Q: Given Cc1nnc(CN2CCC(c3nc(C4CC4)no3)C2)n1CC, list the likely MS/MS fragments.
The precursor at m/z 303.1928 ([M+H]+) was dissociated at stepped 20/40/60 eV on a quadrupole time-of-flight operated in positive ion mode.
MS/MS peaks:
(82.0662, 7)
(95.0613, 11)
(110.0609, 7)
(112.0877, 3)
(192.1143, 100)
(303.1932, 43)
